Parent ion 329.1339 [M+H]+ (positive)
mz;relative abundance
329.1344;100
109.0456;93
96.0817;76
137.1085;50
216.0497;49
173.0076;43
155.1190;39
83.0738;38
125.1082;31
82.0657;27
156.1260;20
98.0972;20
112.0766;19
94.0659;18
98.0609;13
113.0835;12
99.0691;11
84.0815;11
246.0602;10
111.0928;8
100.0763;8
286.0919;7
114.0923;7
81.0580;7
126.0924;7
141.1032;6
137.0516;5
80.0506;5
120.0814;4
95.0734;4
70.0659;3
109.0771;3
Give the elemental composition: C15H21FN2O3S. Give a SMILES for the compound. Cc1ccc(F)cc1S(=O)(=O)N1CCOC2CCN(C)CC21. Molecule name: 4-(5-fluoro-2-methylbenzenesulfonyl)-6-methyl-octahydro-2H-pyrido[4,3-b][1,4]oxazine. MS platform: Bruker timsTOF Pro 2. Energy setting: 40 eV. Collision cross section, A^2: 173.9.
